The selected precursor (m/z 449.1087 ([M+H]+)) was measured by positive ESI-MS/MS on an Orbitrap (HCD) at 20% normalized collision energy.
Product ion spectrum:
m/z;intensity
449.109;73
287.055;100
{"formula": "C21H20O11", "fragments": "287.055 C15H11O6+", "smiles": "O=c1cc(-c2ccc(OC3OC(CO)C(O)C(O)C3O)c(O)c2)oc2cc(O)cc(O)c12", "name": "luteolin-4'-o-glucoside", "reported_from": "Punica granatum, Pseudognaphalium affine, Phillyrea latifolia and 8 more"}
